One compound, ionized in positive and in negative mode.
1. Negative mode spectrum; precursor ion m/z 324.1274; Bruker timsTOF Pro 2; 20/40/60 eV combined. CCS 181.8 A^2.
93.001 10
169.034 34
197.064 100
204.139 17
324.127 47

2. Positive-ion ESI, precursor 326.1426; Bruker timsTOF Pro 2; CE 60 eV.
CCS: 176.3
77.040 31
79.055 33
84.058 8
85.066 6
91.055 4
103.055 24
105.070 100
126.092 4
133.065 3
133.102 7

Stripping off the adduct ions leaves 325.1347 from 324.1274 as [M-H]-; 325.1353 from 326.1426 as [M+H]+.
1. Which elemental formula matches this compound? C16H23NO4S
2. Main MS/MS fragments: from the [M-H]- precursor, 197.064 C10H13O2S-; 169.034 C8H9O2S-; 93.001 C2H5O2S-
3. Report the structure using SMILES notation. Cc1ccc(S(=O)(=O)C(C)C(=O)NCC2CCCO2)cc1C
